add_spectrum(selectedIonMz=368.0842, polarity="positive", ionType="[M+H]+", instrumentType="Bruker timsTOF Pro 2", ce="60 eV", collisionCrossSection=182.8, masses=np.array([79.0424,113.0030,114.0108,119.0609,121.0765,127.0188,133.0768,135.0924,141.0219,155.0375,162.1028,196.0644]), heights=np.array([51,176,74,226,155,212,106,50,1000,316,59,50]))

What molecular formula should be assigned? C16H18ClN3O3S
Which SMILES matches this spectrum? COc1ccc(S(=O)(=O)N2CCN(c3ccncc3Cl)CC2)cc1
